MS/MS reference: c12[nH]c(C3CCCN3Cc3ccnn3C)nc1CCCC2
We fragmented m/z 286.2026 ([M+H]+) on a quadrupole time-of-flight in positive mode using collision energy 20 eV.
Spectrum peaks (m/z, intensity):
95.0609 (0.20)(C5H7N2+) 123.0920 (0.42)(C7H11N2+) 163.1235 (0.06)(C10H15N2+)
164.1186 (0.80)(C9H14N3+) 175.1234 (0.07)(C11H15N2+) 217.1456 (0.08)
286.2030 (1.00)(C16H24N5+)
